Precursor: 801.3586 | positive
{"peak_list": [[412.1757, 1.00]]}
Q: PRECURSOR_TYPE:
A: [2M+Na]+
Q: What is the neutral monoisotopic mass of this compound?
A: 389.1852
Q: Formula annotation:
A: C22H23N5O2
Q: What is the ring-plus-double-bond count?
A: 14
Q: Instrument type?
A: Bruker timsTOF Pro 2
Q: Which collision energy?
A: 40 eV
Q: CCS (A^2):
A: 278.1
